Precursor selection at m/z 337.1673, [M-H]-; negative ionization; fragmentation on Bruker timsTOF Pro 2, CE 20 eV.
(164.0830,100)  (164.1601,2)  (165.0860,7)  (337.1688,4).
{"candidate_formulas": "C11H24ClFN8O (0.0 ppm), C19H22N4O2 (+0.9 ppm), C11H23F5N4O2 (+1.4 ppm), C16H23FN4O3 (-2.5 ppm), C14H23ClN8 (+3.4 ppm); 39 CHNOPSFCl formulas within 10 ppm", "formula": "C19H22N4O2", "smiles": "CN(C)C(=O)c1cc(NC(=O)NC(c2ccccc2)C2CC2)ccn1", "name": "4-({[cyclopropyl(phenyl)methyl]carbamoyl}amino)-N,N-dimethylpyridine-2-carboxamide"}
